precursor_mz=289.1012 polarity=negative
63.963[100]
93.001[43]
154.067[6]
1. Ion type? [M-H]-
2. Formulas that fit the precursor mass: C12H22ClF3S (+0.7 ppm), C15H18N2O2S (-1.5 ppm), C8H21ClFN4O2P (+3.5 ppm), C8H18N8S2 (-3.8 ppm); 39 CHNOPSFCl formulas within 10 ppm
3. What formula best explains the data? C15H18N2O2S
4. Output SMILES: CCS(=O)(=O)NC(C)c1ccc(-c2cccnc2)cc1
5. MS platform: Bruker timsTOF Pro 2
6. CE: 60 eV
7. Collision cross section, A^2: 173.8
